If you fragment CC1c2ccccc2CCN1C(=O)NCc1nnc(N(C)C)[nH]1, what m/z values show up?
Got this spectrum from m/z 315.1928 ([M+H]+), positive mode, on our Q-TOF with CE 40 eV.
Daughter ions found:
> 91.0547	21 (C7H7+)
> 125.0827	100 (C5H9N4+)
> 129.0705	11 (C10H9+)
> 131.0860	80 (C10H11+)
> 148.1129	17 (C10H14N+)
> 168.0889	11 (C6H10N5O+)
> 174.0920	26 (C11H12NO+)
